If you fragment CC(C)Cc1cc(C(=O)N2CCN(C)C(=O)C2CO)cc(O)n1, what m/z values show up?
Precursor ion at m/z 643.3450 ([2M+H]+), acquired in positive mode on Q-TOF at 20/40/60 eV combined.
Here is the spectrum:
[178.087; 4 <C10H12NO2+> / 276.172; 69 <C15H22N3O2+> / 304.167; 71 <C16H22N3O3+> / 322.177; 100 <C16H24N3O4+> / 643.346; 2]
